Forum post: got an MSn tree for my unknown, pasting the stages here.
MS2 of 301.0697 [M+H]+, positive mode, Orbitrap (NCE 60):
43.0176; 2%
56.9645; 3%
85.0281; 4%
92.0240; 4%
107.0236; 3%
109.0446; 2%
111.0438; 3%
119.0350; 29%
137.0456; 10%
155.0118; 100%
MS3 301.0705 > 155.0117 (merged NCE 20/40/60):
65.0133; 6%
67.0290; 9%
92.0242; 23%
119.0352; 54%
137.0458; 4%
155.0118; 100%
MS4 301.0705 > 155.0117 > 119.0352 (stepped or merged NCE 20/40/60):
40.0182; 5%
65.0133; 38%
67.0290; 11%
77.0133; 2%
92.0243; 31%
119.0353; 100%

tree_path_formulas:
C11H14ClN4O4+ -(C6H10O4)-> C5H4ClN4+ -(ClH)-> C5H3N4+
{"formula": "C11H13ClN4O4", "smiles": "CC1(O)C(O)C(CO)OC1n1cnc2c(Cl)ncnc21"}
